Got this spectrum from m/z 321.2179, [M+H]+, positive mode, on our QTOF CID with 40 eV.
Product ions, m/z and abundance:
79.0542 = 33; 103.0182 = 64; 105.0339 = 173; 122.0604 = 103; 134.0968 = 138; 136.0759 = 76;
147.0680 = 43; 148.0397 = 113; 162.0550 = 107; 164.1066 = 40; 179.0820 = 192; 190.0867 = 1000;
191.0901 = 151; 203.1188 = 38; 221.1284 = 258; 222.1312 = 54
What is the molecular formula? C18H28N2O3. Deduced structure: CC(C)NC(=O)c1ccc(C(=O)N(C)C(CO)C(C)(C)C)cc1.
